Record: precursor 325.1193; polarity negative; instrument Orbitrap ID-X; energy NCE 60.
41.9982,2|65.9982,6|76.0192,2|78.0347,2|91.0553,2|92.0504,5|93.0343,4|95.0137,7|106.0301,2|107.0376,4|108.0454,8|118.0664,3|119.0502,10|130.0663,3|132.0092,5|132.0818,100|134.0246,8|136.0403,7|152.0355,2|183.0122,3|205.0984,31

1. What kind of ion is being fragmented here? [M-H]-
2. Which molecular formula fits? C18H18N2O4
3. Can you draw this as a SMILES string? O=C(Nc1ccc2c(c1)OCO2)N1CCOC(c2ccccc2)C1
